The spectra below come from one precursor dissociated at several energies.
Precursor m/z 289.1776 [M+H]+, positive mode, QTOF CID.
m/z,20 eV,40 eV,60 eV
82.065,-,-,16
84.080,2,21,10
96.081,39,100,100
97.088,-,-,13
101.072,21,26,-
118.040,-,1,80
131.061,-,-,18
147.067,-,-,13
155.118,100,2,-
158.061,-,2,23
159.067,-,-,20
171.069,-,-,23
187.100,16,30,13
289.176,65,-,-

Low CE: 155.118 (C8H15N2O+) most intense. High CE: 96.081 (C6H10N+) most intense.
- Assign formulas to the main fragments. 187.100 C10H11N4+, 171.069 C9H7N4+, 155.118 C8H15N2O+, 147.067 C7H7N4+, 131.061 C8H7N2+, 101.072 C4H9N2O+, 96.081 C6H10N+, 84.080 C5H10N+
- What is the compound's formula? C14H20N6O
- Deduced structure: CNC(=O)CN1CCC(Nc2ccc(C#N)c(N)n2)CC1
